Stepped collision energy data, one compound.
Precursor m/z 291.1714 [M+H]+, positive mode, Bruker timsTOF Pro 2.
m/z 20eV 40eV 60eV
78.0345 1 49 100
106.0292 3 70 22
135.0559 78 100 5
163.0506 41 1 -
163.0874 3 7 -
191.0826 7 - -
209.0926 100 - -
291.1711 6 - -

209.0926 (C10H13N2O3+) rules the low-energy spectrum, and 78.0345 (C5H4N+) rules the high-energy one.
Neutral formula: C16H22N2O3. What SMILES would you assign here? C(C)OC(=O)CN(C(=O)c1ccccn1)C1CCCCC1. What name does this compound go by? ethyl 2-[N-cyclohexyl-1-(pyridin-2-yl)formamido]acetate.
